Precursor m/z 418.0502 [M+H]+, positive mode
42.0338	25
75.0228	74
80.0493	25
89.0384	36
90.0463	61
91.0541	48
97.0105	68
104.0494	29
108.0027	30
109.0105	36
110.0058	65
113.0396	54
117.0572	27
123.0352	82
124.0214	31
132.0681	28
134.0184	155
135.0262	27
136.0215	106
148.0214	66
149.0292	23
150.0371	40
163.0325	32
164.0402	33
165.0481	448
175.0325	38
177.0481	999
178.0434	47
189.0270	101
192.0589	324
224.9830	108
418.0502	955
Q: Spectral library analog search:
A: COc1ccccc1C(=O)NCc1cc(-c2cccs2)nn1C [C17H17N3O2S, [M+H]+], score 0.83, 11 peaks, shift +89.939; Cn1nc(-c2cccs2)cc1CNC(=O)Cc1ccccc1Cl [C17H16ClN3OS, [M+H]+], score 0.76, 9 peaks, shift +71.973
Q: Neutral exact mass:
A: 417.0429
Q: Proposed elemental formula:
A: C16H14F3N3O3S2
Q: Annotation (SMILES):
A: Cn1nc(-c2cccs2)cc1CNS(=O)(=O)c1ccc(OC(F)(F)F)cc1
Q: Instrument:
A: Orbitrap ID-X, MSn scans merged into one pseudo-MS2
Q: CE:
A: NCE 20/40/45/60 merged
